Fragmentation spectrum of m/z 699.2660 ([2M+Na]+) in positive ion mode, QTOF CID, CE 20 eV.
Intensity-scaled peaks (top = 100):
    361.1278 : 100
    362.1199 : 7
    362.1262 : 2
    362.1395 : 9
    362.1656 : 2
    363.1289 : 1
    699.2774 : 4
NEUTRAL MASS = 338.1379
FORMULA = C18H18N4O3
